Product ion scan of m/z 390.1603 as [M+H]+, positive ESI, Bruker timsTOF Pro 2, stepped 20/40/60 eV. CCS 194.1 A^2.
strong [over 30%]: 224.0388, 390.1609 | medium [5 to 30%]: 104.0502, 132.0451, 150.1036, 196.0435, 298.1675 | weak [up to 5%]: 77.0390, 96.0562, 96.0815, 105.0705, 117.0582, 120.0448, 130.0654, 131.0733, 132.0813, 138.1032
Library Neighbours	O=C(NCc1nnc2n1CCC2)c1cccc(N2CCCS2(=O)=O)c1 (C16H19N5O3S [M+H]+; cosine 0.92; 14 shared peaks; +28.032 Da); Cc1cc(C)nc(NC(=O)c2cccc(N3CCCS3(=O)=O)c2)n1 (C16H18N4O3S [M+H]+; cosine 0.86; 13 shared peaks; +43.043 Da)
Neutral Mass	389.1522
Candidate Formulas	C13H26F3N5OS2 (-0.2 ppm), C12H22F3N5O6 (+2.1 ppm), C18H23N5O3S (+2.2 ppm), C10H22ClF2N9O3 (+7.2 ppm), C17H22F3N3O4 (-8.3 ppm); 103 CHNOPSFCl formulas within 10 ppm
Formula	C18H23N5O3S
Smiles	O=C(NCc1nnc2n1CCCCC2)c1cccc(N2CCCS2(=O)=O)c1
